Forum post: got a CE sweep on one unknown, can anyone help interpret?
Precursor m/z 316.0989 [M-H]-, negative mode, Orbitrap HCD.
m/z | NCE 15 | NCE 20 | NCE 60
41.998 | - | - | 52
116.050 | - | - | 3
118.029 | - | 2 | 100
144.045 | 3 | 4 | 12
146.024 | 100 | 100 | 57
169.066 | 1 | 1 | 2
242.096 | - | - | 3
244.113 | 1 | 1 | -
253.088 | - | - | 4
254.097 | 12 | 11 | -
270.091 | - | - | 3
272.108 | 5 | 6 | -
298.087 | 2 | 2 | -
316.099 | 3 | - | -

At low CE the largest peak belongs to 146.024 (C8H4NO2-); by high CE, 118.029 (C7H4NO-) is largest.
Fragments: 254.097 C19H12N-, 146.024 C8H4NO2-, 144.045 C9H6NO-, 118.029 C7H4NO-, 41.998 CNO-
Formula: C20H15NO3
Smiles: O=C(CC1(O)C(=O)Nc2ccccc21)c1ccc2ccccc2c1
Name: 3-hydroxy-3-[2-(2-naphthyl)-2-oxoethyl]-1,3-dihydro-2H-indol-2-one
